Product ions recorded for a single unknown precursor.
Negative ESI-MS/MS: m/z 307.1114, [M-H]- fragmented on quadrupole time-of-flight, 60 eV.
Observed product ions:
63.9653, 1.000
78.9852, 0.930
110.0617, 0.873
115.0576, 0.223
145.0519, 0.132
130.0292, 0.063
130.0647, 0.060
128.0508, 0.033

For [M-H]- the neutral molecule weighs 307.1114 + 1.0073 = 308.1187.
Mass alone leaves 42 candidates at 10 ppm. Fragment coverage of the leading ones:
C10H20F4N2O2S +1.7 ppm, 67%
C15H20N2O3S -2.6 ppm, 70%
C15H17FN2O4 +4.7 ppm, 70%
C10H17F5N2O3 +8.9 ppm, 67%
Tie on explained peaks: C15H20N2O3S vs C15H17FN2O4. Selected C15H20N2O3S at -2.6 ppm, RDBE 7.
Given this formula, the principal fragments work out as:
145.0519 C9H7NO-, loss of C6H12NO2S
130.0647 C9H8N-, loss of C6H11NO3S
128.0508 C9H6N-, loss of C6H13NO3S
110.0617 C6H8NO-, loss of C9H11NO2S
78.9852 CH3O2S-, loss of C14H16N2O
Matched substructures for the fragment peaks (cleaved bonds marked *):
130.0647 *NC1CC1c1ccccc1
Result: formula C15H20N2O3S, SMILES CC1CS(=O)(=O)CC1NC(=O)NC1CC1c1ccccc1
